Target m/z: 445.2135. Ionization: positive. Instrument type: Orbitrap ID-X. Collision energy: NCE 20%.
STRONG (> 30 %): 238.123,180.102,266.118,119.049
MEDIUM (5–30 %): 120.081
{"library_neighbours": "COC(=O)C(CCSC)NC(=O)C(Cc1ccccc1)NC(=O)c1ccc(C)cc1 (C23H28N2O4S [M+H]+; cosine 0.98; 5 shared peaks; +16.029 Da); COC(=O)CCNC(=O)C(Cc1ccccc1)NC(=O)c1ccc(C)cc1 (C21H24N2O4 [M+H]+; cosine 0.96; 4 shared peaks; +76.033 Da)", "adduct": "[M+H]+", "candidate_formulas": "C20H28N8O2S (+1.4 ppm), C19H32F4N2O3S (-1.7 ppm), C17H26F6N6O (-2.3 ppm), C27H28N2O4 (+3.0 ppm), C22H34FO6P (-3.3 ppm); 75 CHNOPSFCl formulas within 5 ppm", "formula": "C27H28N2O4", "smiles": "COC(=O)C(Cc1ccccc1)NC(=O)C(Cc1ccccc1)NC(=O)c1ccc(C)cc1"}
